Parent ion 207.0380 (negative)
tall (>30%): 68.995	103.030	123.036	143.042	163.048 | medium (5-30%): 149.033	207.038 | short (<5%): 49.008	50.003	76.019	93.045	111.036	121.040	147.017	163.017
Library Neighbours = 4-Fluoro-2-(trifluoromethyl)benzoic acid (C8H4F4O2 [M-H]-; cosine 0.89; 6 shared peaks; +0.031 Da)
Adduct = [M-H]-
Neutral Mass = 208.0460
Formula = C7H7F3N2O2
Fragments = 163.048 C6H6F3N2-, 149.033 C5H4F3N2-, 143.042 C6H5F2N2-, 123.036 C6H4FN2-, 111.036 C5H4FN2-, 103.030 C6H3N2-, 93.045 C5H5N2-, 68.995 CF3-
Rdbe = 4
Smiles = Cc1cn(CC(=O)O)nc1C(F)(F)F
Instrument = Orbitrap ID-X
Collision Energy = NCE 20/30/60 merged
